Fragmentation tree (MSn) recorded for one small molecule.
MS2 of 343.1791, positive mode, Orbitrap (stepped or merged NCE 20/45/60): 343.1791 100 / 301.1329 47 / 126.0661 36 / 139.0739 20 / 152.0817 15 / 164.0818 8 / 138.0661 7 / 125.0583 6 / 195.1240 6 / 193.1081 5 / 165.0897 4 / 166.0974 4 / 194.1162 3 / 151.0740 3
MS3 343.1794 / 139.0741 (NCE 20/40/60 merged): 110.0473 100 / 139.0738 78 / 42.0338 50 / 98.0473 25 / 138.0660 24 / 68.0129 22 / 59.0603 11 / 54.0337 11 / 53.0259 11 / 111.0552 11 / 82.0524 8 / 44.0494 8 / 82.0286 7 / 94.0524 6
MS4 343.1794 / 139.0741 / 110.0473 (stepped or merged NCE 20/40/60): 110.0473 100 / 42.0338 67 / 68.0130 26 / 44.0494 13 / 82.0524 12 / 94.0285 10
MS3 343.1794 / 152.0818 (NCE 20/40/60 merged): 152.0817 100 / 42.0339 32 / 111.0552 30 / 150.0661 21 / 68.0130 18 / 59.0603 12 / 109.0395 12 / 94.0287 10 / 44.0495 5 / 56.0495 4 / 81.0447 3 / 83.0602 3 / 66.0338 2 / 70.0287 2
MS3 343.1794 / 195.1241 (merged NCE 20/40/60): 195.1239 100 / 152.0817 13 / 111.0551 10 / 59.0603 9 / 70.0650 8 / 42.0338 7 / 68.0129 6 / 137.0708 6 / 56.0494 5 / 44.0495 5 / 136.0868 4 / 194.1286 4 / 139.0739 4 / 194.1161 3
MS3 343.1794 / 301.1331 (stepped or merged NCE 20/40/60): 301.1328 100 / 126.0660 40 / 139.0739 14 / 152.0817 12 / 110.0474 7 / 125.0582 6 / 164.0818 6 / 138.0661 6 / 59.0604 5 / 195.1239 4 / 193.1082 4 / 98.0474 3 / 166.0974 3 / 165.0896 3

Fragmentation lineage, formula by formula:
C15H27N4O3S+, minus C9H18NO2S gives C6H9N3O+, minus CH3N gives C5H6N2O+
C15H27N4O3S+, minus C8H17NO2S gives C7H10N3O+
C15H27N4O3S+, minus C6H12O2S gives C9H15N4O+
C15H27N4O3S+, minus C3H6 gives C12H21N4O3S+
How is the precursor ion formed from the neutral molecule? [M+H]+. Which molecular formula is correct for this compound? C15H26N4O3S. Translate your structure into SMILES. CCCOc1cc(N2CCN(S(=O)(=O)CCC)CC2)nc(C)n1.
